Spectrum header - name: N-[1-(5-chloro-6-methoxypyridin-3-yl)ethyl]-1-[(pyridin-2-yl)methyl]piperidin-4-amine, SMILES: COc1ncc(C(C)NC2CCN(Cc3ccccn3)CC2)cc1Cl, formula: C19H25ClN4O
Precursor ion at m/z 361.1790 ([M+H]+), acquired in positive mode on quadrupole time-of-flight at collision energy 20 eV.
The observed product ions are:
135.092:0.028 [C8H11N2+]
170.037:1.000 [C8H9ClNO+]
175.123:0.212 [C11H15N2+]
192.150:0.551 [C11H18N3+]
361.180:0.490 [C19H26ClN4O+]
